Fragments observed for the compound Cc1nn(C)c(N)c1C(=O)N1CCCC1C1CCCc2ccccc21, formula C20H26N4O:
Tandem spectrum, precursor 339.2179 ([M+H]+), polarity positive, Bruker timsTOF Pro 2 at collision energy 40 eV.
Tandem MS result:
| m/z | rel. int. |
|---|---|
| 70.0655 | 5 |
| 111.0799 | 15 |
| 117.0708 | 7 |
| 129.0708 | 6 |
| 131.0862 | 5 |
| 137.0833 | 2 |
| 138.0671 | 100 |
| 143.0863 | 6 |
| 202.1598 | 7 |
| 228.1387 | 4 |
| 339.2181 | 12 |
CCS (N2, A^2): 178.3
